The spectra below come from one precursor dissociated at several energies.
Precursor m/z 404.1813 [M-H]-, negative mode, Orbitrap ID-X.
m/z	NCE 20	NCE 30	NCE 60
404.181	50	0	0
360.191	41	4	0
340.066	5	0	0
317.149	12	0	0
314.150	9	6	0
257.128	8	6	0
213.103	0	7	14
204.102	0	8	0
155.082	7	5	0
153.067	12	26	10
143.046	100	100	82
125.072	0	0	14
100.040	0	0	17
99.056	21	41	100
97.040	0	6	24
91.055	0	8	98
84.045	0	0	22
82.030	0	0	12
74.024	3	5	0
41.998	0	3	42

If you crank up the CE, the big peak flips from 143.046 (C5H7N2O3-) to 99.056 (C4H7N2O-).
fragments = 360.191 C19H26N3O4-, 317.149 C17H21N2O4-, 213.103 C13H13N2O-, 153.067 C7H9N2O2-, 143.046 C5H7N2O3-, 125.072 C6H9N2O-, 100.040 C4H6NO2-, 99.056 C4H7N2O-
formula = C20H27N3O6
class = Organic acids and derivatives > Carboxylic acids and derivatives > Amino acids, peptides, and analogues
smiles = CCOC(=O)C(CCc1ccccc1)NC(C)C(=O)N1C(=O)N(C)CC1C(=O)O
name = imidapril
